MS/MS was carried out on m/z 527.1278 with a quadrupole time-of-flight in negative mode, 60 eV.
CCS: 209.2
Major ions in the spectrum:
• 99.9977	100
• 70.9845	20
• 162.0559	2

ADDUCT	[2M-H]-
FORMULA	C11H12N4O2S
PRECURSOR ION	C22H23N8O4S2-
SMILES	O=C(NCCc1cccc(O)c1)Nc1cnns1
